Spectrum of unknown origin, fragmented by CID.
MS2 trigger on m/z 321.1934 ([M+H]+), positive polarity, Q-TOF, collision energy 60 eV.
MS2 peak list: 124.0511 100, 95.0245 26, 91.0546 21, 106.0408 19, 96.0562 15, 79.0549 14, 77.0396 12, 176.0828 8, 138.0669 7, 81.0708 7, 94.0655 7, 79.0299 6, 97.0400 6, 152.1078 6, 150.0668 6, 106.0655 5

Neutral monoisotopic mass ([M+H]+): 321.1934 - 1.0073 = 320.1861 Da
Tolerance 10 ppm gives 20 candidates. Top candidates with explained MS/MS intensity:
C9H24N10OS +1.9 ppm, 81%
C16H24N4O3 +4.0 ppm, 93%
C10H25N8O2P +7.2 ppm, 85%
C11H22F2N8O -7.3 ppm, 85%
C9H21FN10O2 +8.8 ppm, 85%
The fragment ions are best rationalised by C16H24N4O3 (delta +4.0 ppm, RDBE 7).
Fragments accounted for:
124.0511 C5H6N3O+, loss of C11H19NO2
106.0408 C5H4N3+, loss of C11H21NO3
96.0562 C4H6N3+, loss of C12H19NO3
95.0245 C4H3N2O+, loss of C12H22N2O2
91.0546 C7H7+, loss of C9H18N4O3
Bond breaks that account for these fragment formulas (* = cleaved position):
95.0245 *Oc1cncc(*)n1
Taken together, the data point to CCOc1cncc(N2CCC(C3OCCC3C(N)=O)CC2)n1 (C16H24N4O3).
